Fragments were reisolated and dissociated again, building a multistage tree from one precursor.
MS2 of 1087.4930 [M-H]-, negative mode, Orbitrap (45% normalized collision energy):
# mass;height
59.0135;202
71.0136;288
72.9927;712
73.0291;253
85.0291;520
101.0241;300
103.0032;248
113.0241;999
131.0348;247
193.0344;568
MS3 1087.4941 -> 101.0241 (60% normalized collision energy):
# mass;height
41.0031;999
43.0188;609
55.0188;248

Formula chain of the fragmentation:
C52H79O24- -(C48H74O21)-> C4H5O3-
formula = C52H80O24
smiles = C1CC2C(C)(CC(O)C(OC3OC(C(=O)O)C(O)C(O)C3O)C2(C)C(=O)O)C2CC=C3C4CC(C)(C)CCC4(C(=O)OC4OCC(O)C(O)C4OC4OC(C)C(OC5OCC(O)C(O)C5O)C(O)C4O)CCC3(C)C12C
name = 3-GluA-28-Xyl(1-4)Rha(1-2)Ara Medicagenic acid (NMR)
main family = Fabaceae
